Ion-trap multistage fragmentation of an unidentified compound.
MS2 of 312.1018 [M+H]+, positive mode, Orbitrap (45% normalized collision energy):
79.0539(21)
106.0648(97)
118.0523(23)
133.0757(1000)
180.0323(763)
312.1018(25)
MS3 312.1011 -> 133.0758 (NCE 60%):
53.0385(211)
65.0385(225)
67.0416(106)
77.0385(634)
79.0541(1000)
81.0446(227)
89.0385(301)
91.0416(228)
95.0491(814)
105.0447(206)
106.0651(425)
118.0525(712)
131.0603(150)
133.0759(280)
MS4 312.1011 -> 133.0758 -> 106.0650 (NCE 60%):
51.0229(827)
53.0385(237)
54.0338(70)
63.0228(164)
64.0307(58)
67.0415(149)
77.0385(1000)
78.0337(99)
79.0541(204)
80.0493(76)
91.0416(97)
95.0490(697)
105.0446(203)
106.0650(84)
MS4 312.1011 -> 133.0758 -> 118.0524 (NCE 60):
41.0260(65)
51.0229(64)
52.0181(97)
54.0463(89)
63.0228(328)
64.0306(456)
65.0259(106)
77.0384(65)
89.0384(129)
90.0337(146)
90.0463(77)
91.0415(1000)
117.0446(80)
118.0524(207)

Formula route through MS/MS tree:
C16H15ClN5+ -(C8H6ClN3)-> C8H9N2+ -(CHN)-> C7H8N+
C16H15ClN5+ -(C8H6ClN3)-> C8H9N2+ -(CH3)-> C7H6N2+
formula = C16H14ClN5
smiles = Clc1ccc2ncnc(N3C4CCC3c3cn[nH]c3C4)c2c1
